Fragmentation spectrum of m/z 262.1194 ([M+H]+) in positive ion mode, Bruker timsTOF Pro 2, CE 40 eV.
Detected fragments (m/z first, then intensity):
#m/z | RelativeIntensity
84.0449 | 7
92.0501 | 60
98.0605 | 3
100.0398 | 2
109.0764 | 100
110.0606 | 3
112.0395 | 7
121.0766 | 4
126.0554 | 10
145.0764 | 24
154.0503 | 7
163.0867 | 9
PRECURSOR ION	C13H16N3O3+
FRAGMENTS	145.0764 C9H9N2+; 109.0764 C6H9N2+; 92.0501 C6H6N+
FORMULA	C13H15N3O3
GROUPS	amide; imide; pyridine
SMILES	Cc1ccnc(NC(=O)CCN2C(=O)CCC2=O)c1
